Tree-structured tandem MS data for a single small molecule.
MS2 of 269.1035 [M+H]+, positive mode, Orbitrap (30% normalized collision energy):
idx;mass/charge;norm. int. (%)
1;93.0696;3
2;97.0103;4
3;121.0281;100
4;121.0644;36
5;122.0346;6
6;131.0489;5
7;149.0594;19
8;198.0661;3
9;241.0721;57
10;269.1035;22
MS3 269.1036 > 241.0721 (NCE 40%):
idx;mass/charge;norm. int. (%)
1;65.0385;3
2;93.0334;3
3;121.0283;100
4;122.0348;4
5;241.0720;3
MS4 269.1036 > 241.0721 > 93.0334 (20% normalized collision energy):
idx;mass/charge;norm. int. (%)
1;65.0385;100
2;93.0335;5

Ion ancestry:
C14H13N4O2+ -(C2H4)-> C12H9N4O2+ -(C6H4N4O)-> C6H5O+
{"formula": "C14H12N4O2", "smiles": "CCOc1ccccc1-c1nc(-c2ccncn2)no1"}
